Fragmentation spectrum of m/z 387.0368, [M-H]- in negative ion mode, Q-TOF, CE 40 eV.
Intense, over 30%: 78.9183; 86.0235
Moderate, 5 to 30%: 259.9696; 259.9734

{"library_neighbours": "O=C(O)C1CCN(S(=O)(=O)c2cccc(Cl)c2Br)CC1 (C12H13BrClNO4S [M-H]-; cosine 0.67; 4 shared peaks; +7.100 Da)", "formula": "C15H18BrFN2O4", "fragments": "259.9696 C12H7BrNO-, 86.0235 C3H4NO2-, 78.9183 Br-", "diagnostic_ions": "78.9183 = bromide", "smiles": "CN(CC(=O)O)CC1CN(C(=O)c2cc(Br)ccc2F)CCO1"}
